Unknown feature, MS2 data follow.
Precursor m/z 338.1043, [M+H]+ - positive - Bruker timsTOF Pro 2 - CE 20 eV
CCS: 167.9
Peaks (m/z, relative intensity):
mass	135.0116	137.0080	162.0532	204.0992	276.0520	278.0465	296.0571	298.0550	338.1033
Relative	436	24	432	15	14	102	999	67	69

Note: [M+H]+ assumed; M = 338.1043 - 1.0073 = 337.0970 Da.
Accurate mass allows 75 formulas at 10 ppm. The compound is C14H18F3NO3S (+3.2 ppm, 5 rings plus double bonds).
Here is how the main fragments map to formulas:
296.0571 C11H13F3NO3S+, loss of propene (C3H6)
278.0465 C11H11F3NO2S+, loss of C3H8O
162.0532 C7H7F3N+, loss of C7H12O3S
135.0116 C4H7O3S+, loss of C10H12F3N
Correct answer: CC(C)N(C(=O)C(C)S(C)(=O)=O)c1cccc(C(F)(F)F)c1 with formula C14H18F3NO3S
